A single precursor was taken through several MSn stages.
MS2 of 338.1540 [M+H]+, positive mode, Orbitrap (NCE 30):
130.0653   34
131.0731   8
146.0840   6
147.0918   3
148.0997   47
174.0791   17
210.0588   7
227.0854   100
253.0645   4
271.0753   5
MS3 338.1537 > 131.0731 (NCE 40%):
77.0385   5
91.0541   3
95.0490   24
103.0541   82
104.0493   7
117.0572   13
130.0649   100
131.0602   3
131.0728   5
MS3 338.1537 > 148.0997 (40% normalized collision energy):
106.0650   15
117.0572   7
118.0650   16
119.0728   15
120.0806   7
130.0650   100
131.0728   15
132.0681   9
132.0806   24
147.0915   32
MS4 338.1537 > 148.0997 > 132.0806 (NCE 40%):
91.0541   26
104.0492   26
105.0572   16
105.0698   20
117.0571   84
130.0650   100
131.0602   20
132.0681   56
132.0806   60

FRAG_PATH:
C16H24N3O3S+ -(C7H15N2O3S)-> C9H9N+
C16H24N3O3S+ -(C7H12NO3S)-> C9H12N2+ -(H2N)-> C9H10N+
Neutral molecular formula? C16H23N3O3S
Can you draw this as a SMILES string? CS(=O)(=O)Nc1cccc2c1CCN(C(=O)NCC1CCC1)C2
